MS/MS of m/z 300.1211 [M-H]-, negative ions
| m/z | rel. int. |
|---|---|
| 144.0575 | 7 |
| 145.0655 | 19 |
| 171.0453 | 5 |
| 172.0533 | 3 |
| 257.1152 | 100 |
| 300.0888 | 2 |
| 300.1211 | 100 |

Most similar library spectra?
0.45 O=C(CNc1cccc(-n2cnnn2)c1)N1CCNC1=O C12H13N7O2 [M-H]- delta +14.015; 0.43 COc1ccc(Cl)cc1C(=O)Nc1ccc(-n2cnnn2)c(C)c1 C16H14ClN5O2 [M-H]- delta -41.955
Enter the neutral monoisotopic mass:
301.1287
What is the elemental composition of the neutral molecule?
C13H15N7O2
Assigned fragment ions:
257.1152 C12H13N6O-; 144.0575 C8H6N3-
What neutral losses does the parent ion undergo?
CHNO (isocyanic acid) to 257.1152
Identified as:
1-(2-{[3-(5-methyl-1H-1,2,3,4-tetrazol-1-yl)phenyl]amino}acetyl)imidazolidin-2-one
What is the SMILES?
Cc1nnnn1-c1cccc(NCC(=O)N2CCNC2=O)c1
MS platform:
Bruker timsTOF Pro 2
Energy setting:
stepped 20/40/60 eV
CCS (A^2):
178.5
